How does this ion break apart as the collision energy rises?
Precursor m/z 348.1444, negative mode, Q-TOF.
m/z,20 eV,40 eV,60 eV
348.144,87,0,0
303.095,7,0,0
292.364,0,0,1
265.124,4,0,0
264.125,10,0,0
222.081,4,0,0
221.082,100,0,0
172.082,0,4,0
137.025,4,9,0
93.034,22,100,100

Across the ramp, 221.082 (C12H13O4-) is the base peak at the low end and 93.034 (C6H5O-) at the high end.
Q: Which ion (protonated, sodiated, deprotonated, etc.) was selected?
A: [M-H]-
Q: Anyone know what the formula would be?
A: C18H23NO6
Q: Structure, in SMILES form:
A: O=C(O)CC1CN(C(=O)c2ccccc2OCC2CCCO2)CCO1
